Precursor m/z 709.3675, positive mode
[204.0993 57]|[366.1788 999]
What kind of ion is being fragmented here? [2M+Na]+. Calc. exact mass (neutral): 343.1896. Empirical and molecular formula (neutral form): C19H25N3O3. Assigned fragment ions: 366.1788 C19H25N3NaO3+, 204.0993 C10H15NNaO2+. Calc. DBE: 9. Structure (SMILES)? c1(COC)ccc(C2CCCN2C(=O)NC(CC)c2ccncc2)o1. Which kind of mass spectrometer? Bruker timsTOF Pro 2. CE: 60 eV. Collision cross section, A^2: 248.5.
